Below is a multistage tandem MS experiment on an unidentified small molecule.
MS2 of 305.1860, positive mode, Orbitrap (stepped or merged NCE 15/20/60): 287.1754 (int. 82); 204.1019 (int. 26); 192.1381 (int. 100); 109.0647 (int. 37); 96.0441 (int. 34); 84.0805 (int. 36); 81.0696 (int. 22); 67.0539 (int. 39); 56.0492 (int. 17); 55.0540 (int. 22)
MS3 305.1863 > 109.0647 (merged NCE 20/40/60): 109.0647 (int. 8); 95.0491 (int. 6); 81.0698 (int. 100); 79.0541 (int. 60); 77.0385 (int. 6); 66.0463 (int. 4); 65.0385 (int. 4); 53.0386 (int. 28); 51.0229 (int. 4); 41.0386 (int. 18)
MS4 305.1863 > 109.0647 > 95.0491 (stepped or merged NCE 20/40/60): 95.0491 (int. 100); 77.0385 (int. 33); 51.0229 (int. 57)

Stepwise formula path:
C17H25N2O3+ -(C10H16N2O2)-> C7H9O+ -(CH2)-> C6H7O+
Which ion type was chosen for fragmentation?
[M+H]+
Which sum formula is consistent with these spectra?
C17H24N2O3
Output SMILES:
CC(O)(CC(=O)N1CCC(Oc2ccccn2)CC1)C1CC1
